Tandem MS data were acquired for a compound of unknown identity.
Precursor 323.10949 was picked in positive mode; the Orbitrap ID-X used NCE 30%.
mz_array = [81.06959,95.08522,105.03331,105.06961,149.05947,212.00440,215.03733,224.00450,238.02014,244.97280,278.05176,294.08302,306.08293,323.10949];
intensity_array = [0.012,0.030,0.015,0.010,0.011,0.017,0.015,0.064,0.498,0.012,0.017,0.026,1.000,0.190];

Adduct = [M+H]+
Formula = C15H19ClN4S
Groups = primary amine; aniline nitrogen; piperidine; thiophene; aryl chloride
Name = 1-{1-[6-(5-chlorothiophen-2-yl)pyridazin-3-yl]piperidin-3-yl}ethan-1-amine
Smiles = CC(N)C1CCCN(c2ccc(-c3ccc(Cl)s3)nn2)C1
